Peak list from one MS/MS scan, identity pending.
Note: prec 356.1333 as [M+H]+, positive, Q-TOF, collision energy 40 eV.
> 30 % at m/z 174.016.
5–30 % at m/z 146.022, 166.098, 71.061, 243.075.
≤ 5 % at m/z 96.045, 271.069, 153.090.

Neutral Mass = 355.1256
Precursor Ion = C15H17F3N5O2+
Fragments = 243.075 C11H10F3N2O+; 174.016 C7H3F3NO+; 166.098 C8H12N3O+; 146.022 C6H3F3N+; 96.045 C5H6NO+
Formula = C15H16F3N5O2
Rdbe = 9
Groups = amide, aniline nitrogen, pyridine, pyrrolidine, trifluoromethyl
Smiles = CN(C)c1noc(C2CCCN2C(=O)c2ccnc(C(F)(F)F)c2)n1
